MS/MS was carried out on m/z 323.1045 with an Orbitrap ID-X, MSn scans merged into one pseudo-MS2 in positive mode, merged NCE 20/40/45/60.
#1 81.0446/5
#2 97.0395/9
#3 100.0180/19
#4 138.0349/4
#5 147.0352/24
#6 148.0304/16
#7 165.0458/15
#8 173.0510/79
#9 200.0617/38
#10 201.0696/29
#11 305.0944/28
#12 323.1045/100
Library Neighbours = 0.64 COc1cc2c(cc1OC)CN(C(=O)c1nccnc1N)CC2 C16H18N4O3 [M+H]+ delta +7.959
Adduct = [M+H]+
Formula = C16H11FN6O
Neutral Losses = H2O (water) to 305.0944
Class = Diazanaphthalenes / Benzodiazines
Smiles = c12ccc(F)cc1nc(NNC(=O)c1cnccn1)c1cccn12
